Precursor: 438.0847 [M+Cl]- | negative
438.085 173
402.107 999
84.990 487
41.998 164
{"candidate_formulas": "C20H16F3N3O3 (+2.3 ppm), C10H14F5N9O3 (+3.3 ppm), C10H24Cl2N9O2P (-3.6 ppm); 86 CHNOPSFCl formulas within 5 ppm", "formula": "C20H16F3N3O3", "fragments": "402.107 C20H15F3N3O3-; 84.990 CF3O-; 41.998 CNO-", "neutral_losses": "ClH (hydrogen chloride) to 402.107", "diagnostic_ions": "41.998 = cyanate", "smiles": "N1(C(=O)c2ccc3cc[nH]c3c2)CCNC(=O)C1c1ccc(OC(F)(F)F)cc1", "instrument": "Orbitrap ID-X", "collision_energy": "stepped or merged NCE 15/20/60"}
